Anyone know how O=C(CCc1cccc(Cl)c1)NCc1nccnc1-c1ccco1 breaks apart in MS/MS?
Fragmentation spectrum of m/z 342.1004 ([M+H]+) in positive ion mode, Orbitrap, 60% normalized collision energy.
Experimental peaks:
intense (over 30%): 131.0602 [C8H7N2+] 159.0552 [C9H7N2O+]
moderate (5 to 30%): 103.0539 [C8H7+] 104.0492 139.0308 [C8H8Cl+]
faint (up to 5%): 95.0488 105.0445 125.0151 [C7H6Cl+]
